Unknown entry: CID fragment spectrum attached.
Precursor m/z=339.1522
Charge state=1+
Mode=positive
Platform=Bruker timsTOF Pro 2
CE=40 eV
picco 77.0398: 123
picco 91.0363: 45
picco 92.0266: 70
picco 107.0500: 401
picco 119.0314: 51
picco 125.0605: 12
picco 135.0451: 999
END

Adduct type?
[M+H]+
Monoisotopic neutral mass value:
338.1442
Formula, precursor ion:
C17H21F2N2O3+
Which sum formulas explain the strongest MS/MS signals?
119.0314 C5H5F2O+; 91.0363 C4H5F2+
Fragment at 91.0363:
C4H5F2+
Mass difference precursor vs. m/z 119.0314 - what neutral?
C12H16N2O2
Elemental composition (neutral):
C17H20F2N2O3
Ring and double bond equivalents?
8
Please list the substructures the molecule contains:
amide, methoxy, benzene ring, piperazine
Elucidated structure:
COc1cccc(C(=O)N2CCN(C(=O)C3(C(F)F)CC3)CC2)c1
